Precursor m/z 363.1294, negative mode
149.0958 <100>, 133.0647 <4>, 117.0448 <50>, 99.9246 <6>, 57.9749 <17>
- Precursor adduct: [M+Cl]-
- Elemental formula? C19H24N2OS
- MS2 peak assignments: 149.0958 C10H13O-, 133.0647 C9H9O-, 57.9749 CNS-
- Give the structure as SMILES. CC(C)(C)c1ccc(OCCNC(=S)Nc2ccccc2)cc1
- Instrument: Orbitrap ID-X
- CE: 60% (normalized)
